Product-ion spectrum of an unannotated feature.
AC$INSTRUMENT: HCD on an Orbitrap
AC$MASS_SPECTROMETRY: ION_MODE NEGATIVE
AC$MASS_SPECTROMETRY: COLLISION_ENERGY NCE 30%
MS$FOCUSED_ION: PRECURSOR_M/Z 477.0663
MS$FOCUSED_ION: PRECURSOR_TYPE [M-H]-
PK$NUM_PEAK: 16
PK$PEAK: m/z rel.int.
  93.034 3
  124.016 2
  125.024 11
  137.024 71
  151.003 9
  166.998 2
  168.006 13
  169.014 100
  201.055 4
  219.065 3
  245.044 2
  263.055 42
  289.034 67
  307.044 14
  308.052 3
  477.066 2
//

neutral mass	478.0747
formula	C21H18O13
groups	carboxylic acid; ester; phenol; alcohol; benzene ring
name	3,5-Di-O-galloylshikimic acid
smiles	O=C(O)C1=CC(OC(=O)c2cc(O)c(O)c(O)c2)C(O)C(OC(=O)c2cc(O)c(O)c(O)c2)C1
